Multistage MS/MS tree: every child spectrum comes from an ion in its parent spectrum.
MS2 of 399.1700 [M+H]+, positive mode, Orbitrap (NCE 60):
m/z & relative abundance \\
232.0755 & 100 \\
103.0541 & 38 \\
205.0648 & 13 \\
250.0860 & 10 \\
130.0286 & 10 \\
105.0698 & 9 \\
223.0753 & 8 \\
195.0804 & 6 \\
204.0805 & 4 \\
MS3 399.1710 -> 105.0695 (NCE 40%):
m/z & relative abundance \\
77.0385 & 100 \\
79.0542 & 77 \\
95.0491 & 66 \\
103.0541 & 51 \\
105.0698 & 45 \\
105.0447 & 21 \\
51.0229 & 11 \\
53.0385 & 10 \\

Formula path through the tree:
C25H23N2O3+ -(C17H14N2O3)-> C8H9+
Q: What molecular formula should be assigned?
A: C25H22N2O3
Q: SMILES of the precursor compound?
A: O=C(NCCc1ccccc1)C(Cc1ccccc1)N1C(=O)c2ccccc2C1=O
